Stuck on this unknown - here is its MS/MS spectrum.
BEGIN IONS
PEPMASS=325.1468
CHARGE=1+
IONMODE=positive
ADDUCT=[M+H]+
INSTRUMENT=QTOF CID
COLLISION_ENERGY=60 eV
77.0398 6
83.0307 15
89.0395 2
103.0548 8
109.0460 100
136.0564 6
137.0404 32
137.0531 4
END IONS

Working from [M+H]+: M = 325.1468 - 1.0073 = 324.1395 Da.
formula_candidates=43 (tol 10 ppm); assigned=C18H17FN4O; error=+2.7 ppm; rdbe=12
Sub-formulas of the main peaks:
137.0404 C8H6FO+, loss of C10H12N4
136.0564 C8H7FN+, loss of C10H11N3O
109.0460 C7H6F+, loss of C11H12N4O; fluorobenzyl
Fragment-to-structure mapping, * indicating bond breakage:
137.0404 *C(=O)c1ccc(C)c(F)c1
109.0460 *c1ccc(C)c(F)c1
Correct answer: Cc1ccc(C(=O)NC(Cn2cncn2)c2ccccc2)cc1F with formula C18H17FN4O
